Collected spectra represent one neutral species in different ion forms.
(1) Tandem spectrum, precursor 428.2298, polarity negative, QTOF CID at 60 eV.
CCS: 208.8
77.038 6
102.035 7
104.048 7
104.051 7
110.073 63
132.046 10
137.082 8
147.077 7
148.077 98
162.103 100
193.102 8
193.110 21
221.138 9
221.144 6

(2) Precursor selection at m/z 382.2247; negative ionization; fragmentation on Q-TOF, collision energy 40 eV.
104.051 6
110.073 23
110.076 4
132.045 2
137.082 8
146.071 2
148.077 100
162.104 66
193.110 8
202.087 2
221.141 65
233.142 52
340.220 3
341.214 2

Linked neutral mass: 383.2316 from 428.2298 as [M+HCOO]-, 383.2320 from 382.2247 as [M-H]-
- What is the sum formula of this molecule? C21H29N5O2
- Write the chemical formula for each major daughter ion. from the [M-H]- precursor, 233.142 C12H17N4O-, 221.141 C11H17N4O-, 162.104 C9H12N3-, 148.077 C9H10NO-, 110.073 C5H8N3-
- So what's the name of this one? 3-(N-benzylacetamido)-N-[2-(propan-2-yl)-5H,6H,7H,8H-[1,2,4]triazolo[1,5-a]pyridin-8-yl]propanamide
- Predicted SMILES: CC(=O)N(CCC(=O)NC1CCCn2nc(C(C)C)nc21)Cc1ccccc1
